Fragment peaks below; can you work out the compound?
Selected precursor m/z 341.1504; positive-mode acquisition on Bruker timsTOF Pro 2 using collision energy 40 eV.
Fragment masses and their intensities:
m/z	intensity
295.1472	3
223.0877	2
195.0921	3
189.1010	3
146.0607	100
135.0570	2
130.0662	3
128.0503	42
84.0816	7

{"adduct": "[M+H]+", "neutral_mass": "340.1423", "fragments": "146.0607 C9H8NO+; 130.0662 C9H8N+; 128.0503 C9H6N+; 84.0816 C5H10N+", "formula": "C19H20N2O4", "smiles": "CC1(C)COC(c2ccccc2)CN1C(=O)c1ccc(C(=O)O)nc1", "name": "5-(5,5-dimethyl-2-phenylmorpholine-4-carbonyl)pyridine-2-carboxylic acid"}
